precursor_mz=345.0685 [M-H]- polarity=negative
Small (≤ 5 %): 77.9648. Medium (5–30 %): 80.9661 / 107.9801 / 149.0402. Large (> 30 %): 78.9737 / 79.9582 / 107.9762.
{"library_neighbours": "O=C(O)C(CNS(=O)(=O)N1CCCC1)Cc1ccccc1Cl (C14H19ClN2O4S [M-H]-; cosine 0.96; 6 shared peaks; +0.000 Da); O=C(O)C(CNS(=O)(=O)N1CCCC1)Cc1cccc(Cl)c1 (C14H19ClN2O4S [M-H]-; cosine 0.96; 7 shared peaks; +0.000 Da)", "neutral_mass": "346.0754", "formula": "C14H19ClN2O4S", "smiles": "O=C(O)C(CNS(=O)(=O)N1CCCC1)Cc1ccc(Cl)cc1", "instrument": "Bruker timsTOF Pro 2", "collision_energy": "60 eV", "ccs": "178.4"}
